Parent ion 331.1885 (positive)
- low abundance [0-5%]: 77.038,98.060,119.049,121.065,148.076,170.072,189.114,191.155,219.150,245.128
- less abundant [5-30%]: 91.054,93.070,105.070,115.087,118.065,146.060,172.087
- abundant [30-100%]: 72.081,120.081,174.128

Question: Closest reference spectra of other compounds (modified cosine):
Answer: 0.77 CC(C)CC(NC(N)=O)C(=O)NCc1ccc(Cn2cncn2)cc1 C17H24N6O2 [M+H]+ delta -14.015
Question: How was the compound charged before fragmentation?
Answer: [M+H]+
Question: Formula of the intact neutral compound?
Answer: C16H22N6O2
Question: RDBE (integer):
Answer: 9
Question: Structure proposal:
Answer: C(c1ccccc1CNC(=O)C(NC(N)=O)C(C)C)n1cncn1
Question: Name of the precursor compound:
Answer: 2-(carbamoylamino)-3-methyl-N-({2-[(1H-1,2,4-triazol-1-yl)methyl]phenyl}methyl)butanamide
Question: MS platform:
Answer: Bruker timsTOF Pro 2
Question: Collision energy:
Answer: 40 eV
Question: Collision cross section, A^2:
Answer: 174.0
